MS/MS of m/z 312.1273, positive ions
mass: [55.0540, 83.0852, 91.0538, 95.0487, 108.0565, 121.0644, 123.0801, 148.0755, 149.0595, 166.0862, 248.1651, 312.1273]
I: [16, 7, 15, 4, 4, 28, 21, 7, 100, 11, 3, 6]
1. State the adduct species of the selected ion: [M+H]+
2. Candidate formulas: C15H21NO4S (+2.9 ppm), C18H18ClN3 (+3.5 ppm), C13H23F2NOS2 (+3.6 ppm), C12H20ClF2N3O2 (-3.8 ppm), C8H16ClF2N9 (+4.8 ppm); 16 CHNOPSFCl formulas within 5 ppm
3. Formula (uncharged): C15H21NO4S
4. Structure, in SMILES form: COc1ccc(C(=O)NS(=O)(=O)C2CCCCC2)c(C)c1
5. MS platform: Orbitrap ID-X
6. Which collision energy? stepped or merged NCE 15/20/60
